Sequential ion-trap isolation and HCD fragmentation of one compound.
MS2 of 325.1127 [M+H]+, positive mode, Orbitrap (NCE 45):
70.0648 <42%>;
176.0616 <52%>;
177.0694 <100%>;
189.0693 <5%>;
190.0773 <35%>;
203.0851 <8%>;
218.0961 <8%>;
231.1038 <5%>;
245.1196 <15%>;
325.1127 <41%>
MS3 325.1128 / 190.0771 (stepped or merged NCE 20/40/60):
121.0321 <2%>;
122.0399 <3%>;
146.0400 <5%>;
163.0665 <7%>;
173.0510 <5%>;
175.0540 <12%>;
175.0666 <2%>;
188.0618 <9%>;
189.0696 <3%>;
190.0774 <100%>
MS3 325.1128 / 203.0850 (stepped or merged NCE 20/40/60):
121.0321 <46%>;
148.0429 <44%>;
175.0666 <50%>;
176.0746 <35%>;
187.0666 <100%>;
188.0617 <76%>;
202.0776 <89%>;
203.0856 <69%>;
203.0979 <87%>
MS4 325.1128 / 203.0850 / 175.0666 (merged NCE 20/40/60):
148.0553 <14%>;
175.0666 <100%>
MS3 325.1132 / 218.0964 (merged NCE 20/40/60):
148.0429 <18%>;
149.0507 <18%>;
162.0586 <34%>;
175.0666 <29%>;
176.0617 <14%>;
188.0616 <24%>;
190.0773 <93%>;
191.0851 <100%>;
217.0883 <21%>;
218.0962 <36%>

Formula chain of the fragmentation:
C14H18FN4O2S+, minus C4H9NO2S gives C10H9FN3+
Q: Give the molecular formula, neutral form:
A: C14H17FN4O2S
Q: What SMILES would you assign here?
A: CN(C1CCN(c2ncnc3ccc(F)cc23)C1)S(C)(=O)=O
Q: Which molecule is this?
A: N-[1-(6-fluoroquinazolin-4-yl)pyrrolidin-3-yl]-N-methylmethanesulfonamide
